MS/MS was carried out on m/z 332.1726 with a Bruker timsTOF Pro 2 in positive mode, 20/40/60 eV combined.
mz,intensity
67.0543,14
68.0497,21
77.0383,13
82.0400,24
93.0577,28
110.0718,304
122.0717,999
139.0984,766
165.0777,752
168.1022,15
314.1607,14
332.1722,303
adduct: [M+H]+
neutral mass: 331.1644
precursor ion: C16H22N5O3+
fragments: 165.0777 C7H9N4O+; 139.0984 C6H11N4+; 122.0717 C6H8N3+; 110.0718 C5H8N3+
formula: C16H21N5O3
rdbe: 9
groups: alcohol, urea, benzene ring
smiles: C(NC(=O)NCC(O)COc1ccccc1)c1nnc2n1CCC2
